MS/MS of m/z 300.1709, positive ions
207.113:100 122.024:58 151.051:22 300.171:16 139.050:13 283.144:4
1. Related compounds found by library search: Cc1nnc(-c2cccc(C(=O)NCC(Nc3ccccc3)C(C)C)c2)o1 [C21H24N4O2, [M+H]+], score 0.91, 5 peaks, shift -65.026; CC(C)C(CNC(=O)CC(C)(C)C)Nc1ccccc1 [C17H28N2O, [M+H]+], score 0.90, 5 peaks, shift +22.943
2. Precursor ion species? [M+H]+
3. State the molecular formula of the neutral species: C17H21N3O2
4. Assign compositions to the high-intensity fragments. 283.144 C17H19N2O2+; 207.113 C11H15N2O2+; 151.051 C7H7N2O2+; 139.050 C6H7N2O2+; 122.024 C6H4NO2+
5. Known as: 6-hydroxy-N-[3-methyl-2-(phenylamino)butyl]pyridine-3-carboxamide
6. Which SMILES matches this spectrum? c1nc(O)ccc1C(=O)NCC(Nc1ccccc1)C(C)C
7. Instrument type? Bruker timsTOF Pro 2
8. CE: 20 eV
9. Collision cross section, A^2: 174.3
